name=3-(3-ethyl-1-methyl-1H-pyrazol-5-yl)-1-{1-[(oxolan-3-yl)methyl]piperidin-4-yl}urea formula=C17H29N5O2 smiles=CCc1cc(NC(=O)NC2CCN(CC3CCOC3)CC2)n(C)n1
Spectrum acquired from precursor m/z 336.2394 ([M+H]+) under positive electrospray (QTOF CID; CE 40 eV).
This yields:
over 30% at m/z 126.103 139.087 152.083 211.145.
5 to 30% at m/z 98.097 120.081 124.051 125.072 148.077.
up to 5% at m/z 69.070 82.066 98.072 168.138.
CCS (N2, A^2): 188.8
